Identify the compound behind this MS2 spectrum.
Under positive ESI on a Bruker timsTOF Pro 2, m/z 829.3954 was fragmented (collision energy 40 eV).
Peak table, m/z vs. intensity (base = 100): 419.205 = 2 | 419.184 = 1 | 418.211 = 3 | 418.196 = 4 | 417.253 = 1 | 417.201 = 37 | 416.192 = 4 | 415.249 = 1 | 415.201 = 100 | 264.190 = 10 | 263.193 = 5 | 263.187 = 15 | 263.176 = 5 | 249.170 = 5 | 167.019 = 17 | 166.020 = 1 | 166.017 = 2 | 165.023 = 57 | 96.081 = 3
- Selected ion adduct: [2M+H]+
- Neutral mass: 414.1935
- Ion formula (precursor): C42H55Cl2N12O2+
- Can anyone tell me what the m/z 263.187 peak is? C14H23N4O+
- Which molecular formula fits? C21H27ClN6O
- What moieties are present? tertiary amine, aniline nitrogen, pyridine, piperidine, imidazole, aryl chloride
- Write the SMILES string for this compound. CC(C)N(C)c1cnn(C2CCCN(Cc3cnc4ccc(Cl)cn34)C2)c(=O)c1
